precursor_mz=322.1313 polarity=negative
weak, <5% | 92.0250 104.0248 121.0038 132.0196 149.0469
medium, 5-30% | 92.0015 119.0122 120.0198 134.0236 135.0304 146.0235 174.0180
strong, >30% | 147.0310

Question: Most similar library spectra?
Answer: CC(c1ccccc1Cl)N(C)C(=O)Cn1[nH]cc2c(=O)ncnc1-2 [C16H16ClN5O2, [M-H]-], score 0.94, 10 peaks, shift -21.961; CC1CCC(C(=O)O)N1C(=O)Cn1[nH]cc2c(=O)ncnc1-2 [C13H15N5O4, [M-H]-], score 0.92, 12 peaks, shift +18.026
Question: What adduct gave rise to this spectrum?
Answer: [M-H]-
Question: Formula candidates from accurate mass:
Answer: C17H17N5O2 (+1.1 ppm), C16H21NO6 (+5.2 ppm), C9H21F4N5OS (-5.3 ppm), C9H22ClN9S (-6.7 ppm), C11H22ClN5O4 (+7.9 ppm); 34 CHNOPSFCl formulas within 10 ppm
Question: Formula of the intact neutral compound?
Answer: C17H17N5O2
Question: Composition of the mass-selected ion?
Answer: C17H16N5O2-
Question: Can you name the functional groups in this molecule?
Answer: amide; benzene ring; pyrazole; pyrimidine
Question: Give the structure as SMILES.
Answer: O=C(Cn1[nH]cc2c(=O)ncnc1-2)NC1(c2ccccc2)CCC1
Question: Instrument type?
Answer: Bruker timsTOF Pro 2
Question: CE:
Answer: 60 eV
Question: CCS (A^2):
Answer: 262.6
